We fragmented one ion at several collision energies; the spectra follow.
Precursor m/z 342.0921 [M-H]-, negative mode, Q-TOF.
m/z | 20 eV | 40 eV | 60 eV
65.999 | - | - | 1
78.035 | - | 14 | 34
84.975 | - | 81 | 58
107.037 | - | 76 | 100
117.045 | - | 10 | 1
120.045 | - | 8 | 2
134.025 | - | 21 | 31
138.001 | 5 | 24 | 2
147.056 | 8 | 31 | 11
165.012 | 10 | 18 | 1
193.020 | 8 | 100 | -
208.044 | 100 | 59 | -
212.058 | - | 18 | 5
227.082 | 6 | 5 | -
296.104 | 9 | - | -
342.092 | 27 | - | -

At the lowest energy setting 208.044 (C10H10NO2S-) is the base peak; at the highest, 107.037 (C6H5NO-) is.
{"fragments": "212.058 C12H8N2O2-; 208.044 C10H10NO2S-; 193.020 C9H7NO2S-; 165.012 C7H5N2OS-; 147.056 C8H7N2O-; 134.025 C7H4NO2-; 117.045 C7H5N2-; 107.037 C6H5NO-", "formula": "C17H17N3O3S", "name": "N-(4-methoxyphenyl)-3-(pyridine-4-carbonyl)-1,3-thiazolidine-4-carboxamide", "smiles": "c1(OC)ccc(NC(=O)C2CSCN2C(=O)c2ccncc2)cc1"}
